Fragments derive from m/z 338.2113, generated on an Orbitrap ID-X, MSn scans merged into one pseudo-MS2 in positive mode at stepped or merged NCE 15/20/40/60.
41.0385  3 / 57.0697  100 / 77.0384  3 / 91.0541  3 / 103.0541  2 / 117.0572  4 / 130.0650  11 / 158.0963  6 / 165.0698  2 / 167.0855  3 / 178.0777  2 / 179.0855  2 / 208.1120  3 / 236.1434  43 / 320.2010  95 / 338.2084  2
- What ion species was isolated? [M+H]+
- Theoretical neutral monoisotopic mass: 337.2042
- Formula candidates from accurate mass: C22H27NO2 (-0.5 ppm), C14H31N3O4S (+1.5 ppm), C15H27N7S (-2.5 ppm); 12 CHNOPSFCl formulas within 5 ppm
- Neutral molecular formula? C22H27NO2
- Precursor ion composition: C22H28NO2+
- For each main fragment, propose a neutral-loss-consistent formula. 320.2010 C22H26NO+; 236.1434 C17H18N+; 158.0963 C11H12N+; 91.0541 C7H7+; 57.0697 C4H9+
- Structure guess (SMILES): CC(C)(C)C(=O)N1CCCC1C(O)(c1ccccc1)c1ccccc1
